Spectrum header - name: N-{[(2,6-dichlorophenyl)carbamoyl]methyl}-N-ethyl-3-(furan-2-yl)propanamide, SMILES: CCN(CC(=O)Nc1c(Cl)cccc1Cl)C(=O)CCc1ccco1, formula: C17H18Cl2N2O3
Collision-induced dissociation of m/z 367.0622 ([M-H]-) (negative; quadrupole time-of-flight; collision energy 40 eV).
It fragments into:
high, 30-100% at m/z 245.0243 / 159.9714 [C6H4Cl2N-].
mid, 5-30% at m/z 118.0318 [C7H4NO-].
low, 0-5% at m/z 303.0942 / 227.0506.
Ion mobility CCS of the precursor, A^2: 183.0
